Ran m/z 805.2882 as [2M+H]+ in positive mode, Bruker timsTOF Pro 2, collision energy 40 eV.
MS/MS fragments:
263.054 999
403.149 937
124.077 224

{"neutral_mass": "402.1413", "formula": "C21H23FN2O3S", "fragments": "263.054 C14H12FO2S+", "rdbe": "11", "smiles": "CCc1onc(C)c1CNC(c1ccc(F)cc1)c1cccc(S(C)(=O)=O)c1"}
